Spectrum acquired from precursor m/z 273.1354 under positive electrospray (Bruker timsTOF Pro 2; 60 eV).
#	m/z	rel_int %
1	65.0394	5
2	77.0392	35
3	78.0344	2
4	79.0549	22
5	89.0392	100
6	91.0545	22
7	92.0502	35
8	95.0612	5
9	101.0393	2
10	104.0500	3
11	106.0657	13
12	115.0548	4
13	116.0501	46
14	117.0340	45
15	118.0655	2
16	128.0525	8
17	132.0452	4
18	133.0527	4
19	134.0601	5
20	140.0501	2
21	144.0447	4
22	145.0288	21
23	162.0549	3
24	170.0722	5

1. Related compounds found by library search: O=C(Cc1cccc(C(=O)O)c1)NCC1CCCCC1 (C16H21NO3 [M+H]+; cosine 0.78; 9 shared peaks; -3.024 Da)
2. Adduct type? [M+H]+
3. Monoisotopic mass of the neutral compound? 272.1273
4. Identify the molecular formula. C14H16N4O2
5. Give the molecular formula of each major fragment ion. 117.0340 C8H5O+; 116.0501 C8H6N+; 92.0502 C6H6N+; 89.0392 C7H5+; 77.0392 C6H5+
6. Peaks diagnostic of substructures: 77.0392 = phenyl
7. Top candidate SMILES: c1(C)c(C(N)=O)cccc1C(=O)Nc1cn[nH]c1CC
8. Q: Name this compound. N1-(5-ethyl-1H-pyrazol-4-yl)-2-methylbenzene-1,3-dicarboxamide
